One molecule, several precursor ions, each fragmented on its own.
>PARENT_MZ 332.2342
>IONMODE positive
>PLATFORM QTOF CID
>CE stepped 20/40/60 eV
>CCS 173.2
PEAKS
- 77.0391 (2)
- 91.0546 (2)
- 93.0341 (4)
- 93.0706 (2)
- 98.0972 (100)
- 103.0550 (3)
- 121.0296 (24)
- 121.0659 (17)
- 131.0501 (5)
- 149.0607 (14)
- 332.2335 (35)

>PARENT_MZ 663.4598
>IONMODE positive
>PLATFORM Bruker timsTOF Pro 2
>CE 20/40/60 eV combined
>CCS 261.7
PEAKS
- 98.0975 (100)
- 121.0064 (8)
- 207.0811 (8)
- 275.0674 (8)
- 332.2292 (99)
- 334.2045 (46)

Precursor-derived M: 331.2269 from 332.2342 as [M+H]+; 331.2263 from 663.4598 as [2M+H]+.
Formula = C19H29N3O2
Fragments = from the [2M+H]+ precursor, 98.0975 C6H12N+
Smiles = CCOc1ccccc1C(=O)N1CCN(CC2CCNCC2)CC1
